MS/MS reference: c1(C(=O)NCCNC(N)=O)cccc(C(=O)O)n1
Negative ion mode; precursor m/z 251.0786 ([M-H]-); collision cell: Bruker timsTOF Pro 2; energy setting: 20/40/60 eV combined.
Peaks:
85.040; 3 | 164.083; 100 | 190.063; 46 | 234.053; 10
